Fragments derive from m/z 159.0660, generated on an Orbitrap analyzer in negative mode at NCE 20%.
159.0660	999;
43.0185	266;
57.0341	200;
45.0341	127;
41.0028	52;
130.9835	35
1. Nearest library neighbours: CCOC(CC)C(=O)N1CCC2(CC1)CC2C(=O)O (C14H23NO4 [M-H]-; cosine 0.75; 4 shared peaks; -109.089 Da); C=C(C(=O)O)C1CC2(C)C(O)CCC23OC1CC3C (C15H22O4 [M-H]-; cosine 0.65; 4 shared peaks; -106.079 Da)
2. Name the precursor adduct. [M-H]-
3. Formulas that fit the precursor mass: C7H12O4 (-1.8 ppm)
4. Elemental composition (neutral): C7H12O4
5. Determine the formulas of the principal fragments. 57.0341 C3H5O-, 45.0341 C2H5O-, 43.0185 C2H3O-, 41.0028 C2HO-
6. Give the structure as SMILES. C1COCC1(OCC)C(=O)O
